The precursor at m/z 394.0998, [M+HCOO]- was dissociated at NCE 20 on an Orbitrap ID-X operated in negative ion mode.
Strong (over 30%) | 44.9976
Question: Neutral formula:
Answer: C17H20ClN3OS
Question: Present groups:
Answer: tertiary amine; urea; benzene ring; pyrrolidine; thiophene; aryl chloride
Question: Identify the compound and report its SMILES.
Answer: O=C(NCc1ccc(Cl)cc1)NC1CCN(Cc2ccsc2)C1
